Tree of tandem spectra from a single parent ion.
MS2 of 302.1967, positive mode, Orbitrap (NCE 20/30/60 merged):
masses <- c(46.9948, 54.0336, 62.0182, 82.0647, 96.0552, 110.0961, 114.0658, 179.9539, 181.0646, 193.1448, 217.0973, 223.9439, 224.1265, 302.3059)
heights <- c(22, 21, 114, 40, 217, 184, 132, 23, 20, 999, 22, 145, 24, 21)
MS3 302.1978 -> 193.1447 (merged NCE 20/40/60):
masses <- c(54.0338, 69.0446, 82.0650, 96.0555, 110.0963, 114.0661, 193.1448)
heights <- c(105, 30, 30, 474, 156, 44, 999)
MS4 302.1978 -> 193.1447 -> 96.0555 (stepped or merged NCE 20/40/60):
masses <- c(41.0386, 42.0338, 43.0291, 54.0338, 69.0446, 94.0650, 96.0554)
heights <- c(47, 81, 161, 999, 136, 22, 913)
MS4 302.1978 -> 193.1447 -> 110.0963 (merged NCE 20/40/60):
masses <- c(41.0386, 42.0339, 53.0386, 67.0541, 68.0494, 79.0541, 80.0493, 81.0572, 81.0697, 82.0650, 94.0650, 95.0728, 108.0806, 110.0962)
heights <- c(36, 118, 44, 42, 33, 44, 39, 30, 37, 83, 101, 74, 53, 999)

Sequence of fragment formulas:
C16H24N5O+ -(C6H7NO)-> C10H17N4+ -(C6H11N)-> C4H6N3+
C16H24N5O+ -(C6H7NO)-> C10H17N4+ -(C3H5N3)-> C7H12N+
adduct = [M+H]+
formula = C16H23N5O
smiles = Cc1cc(OCC2CCN(Cc3ncnn3C)CC2)ccn1
